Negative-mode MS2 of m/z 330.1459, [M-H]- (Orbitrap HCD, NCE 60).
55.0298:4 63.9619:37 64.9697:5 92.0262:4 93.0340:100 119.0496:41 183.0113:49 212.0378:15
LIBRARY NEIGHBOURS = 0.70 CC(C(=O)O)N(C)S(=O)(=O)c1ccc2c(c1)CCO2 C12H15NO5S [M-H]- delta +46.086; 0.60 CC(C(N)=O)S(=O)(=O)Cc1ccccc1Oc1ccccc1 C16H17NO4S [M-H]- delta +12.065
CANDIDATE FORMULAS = C17H21N3O4 (-0.1 ppm), C10H21N9O2S (-2.2 ppm), C10H27ClN5O3P (-2.5 ppm), C12H21F4N3O3 (+3.8 ppm); 22 CHNOPSFCl formulas within 5 ppm
FORMULA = C17H21N3O4
PRECURSOR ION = C17H20N3O4-
RDBE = 9
